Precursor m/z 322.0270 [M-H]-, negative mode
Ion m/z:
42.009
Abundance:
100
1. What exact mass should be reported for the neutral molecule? 323.0341
2. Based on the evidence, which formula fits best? C13H11Cl2N5O
3. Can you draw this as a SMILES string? Cn1nnnc1NCc1ccc(-c2ccc(Cl)cc2Cl)o1
4. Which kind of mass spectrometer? Orbitrap ID-X
5. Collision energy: 60% (normalized)
